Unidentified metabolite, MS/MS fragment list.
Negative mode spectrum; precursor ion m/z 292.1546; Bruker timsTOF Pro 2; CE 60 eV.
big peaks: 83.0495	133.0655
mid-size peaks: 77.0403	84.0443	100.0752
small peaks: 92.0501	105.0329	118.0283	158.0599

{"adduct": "[M-H]-", "neutral_mass": "293.1627", "precursor_ion": "C16H22NO4-", "formula": "C16H23NO4", "groups": "carboxylic acid, amide, methoxy, benzene ring", "smiles": "COc1ccccc1C(C)(C)NC(=O)C(C(=O)O)C(C)C"}
